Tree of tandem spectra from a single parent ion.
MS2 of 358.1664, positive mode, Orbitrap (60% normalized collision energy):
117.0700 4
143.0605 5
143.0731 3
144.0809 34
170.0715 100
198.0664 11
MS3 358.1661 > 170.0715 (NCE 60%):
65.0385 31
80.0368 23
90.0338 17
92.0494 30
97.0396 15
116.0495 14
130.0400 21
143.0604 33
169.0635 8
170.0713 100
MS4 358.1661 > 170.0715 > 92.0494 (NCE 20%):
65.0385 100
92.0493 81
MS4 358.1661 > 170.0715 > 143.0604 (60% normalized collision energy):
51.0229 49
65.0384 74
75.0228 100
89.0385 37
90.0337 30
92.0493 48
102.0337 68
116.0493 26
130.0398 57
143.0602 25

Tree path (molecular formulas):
C21H20N5O+ -(C11H12N2O)-> C10H8N3+ -(C4H2N2)-> C6H6N+
C21H20N5O+ -(C11H12N2O)-> C10H8N3+ -(CHN)-> C9H7N2+
Q: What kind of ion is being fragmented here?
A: [M+H]+
Q: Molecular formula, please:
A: C21H19N5O
Q: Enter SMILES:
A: O=C(NCCc1c[nH]c2ccccc12)c1cccc(Nc2ncccn2)c1
